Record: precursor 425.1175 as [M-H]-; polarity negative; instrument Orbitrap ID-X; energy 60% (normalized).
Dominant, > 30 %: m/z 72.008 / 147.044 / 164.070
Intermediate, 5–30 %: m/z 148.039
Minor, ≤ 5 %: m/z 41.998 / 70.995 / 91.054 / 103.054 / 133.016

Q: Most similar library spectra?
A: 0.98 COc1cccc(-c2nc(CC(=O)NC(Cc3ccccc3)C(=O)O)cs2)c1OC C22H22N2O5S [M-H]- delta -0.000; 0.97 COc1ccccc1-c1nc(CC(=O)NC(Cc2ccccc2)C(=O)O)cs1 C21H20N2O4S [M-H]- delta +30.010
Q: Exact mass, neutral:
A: 426.1249
Q: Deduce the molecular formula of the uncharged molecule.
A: C22H22N2O5S
Q: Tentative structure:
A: c1cc(OC)c(OC)cc1-c1nc(CC(=O)NC(Cc2ccccc2)C(=O)O)cs1
